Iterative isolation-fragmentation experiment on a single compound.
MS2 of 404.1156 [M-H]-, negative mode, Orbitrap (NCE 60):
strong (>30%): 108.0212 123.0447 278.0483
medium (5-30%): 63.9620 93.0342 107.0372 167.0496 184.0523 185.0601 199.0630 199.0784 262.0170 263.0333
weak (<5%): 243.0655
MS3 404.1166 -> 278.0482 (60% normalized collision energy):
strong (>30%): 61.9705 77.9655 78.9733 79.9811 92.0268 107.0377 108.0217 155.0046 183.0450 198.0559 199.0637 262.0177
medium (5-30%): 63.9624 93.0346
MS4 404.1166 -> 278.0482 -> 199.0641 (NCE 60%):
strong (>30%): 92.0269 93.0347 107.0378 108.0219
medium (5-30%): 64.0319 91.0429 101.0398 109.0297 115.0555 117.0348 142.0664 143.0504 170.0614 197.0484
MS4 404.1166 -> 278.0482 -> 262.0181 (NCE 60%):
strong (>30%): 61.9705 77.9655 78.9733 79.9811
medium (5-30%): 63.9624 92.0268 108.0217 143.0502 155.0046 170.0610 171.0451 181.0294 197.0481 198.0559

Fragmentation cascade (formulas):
C20H22NO6S- -(C7H10O2)-> C13H12NO4S- -(CH4)-> C12H8NO4S-
FORMULA	C20H23NO6S
SMILES	COc1ccccc1Oc1ccc(S(=O)(=O)NC2(C(=O)O)CCCCC2)cc1
